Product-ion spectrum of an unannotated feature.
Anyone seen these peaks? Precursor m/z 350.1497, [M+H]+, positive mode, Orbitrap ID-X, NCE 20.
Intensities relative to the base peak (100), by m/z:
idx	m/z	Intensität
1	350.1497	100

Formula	C20H19N3O3
Smiles	COC(=O)c1ccc(C(=O)N(Cc2cnc3ccccn23)C2CC2)cc1
